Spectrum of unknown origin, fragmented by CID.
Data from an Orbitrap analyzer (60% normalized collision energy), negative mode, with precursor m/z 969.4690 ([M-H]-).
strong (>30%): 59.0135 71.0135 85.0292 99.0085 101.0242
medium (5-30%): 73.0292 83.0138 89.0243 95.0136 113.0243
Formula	C48H74O20
Rdbe	12
Class	Prenol lipids / Terpene glycosides
Groups	carboxylic acid; alcohol; glycoside
Smiles	CC1(C)CC2C3=CCC4C5(C)CCC(OC6OC(C(=O)O)C(O)C(O)C6OC6OC(CO)C(O)C(O)C6O)C(C)(C)C5CCC4(C)C3(C)C=CC2(C(=O)O)CC1OC1OC(CO)C(O)C(O)C1O
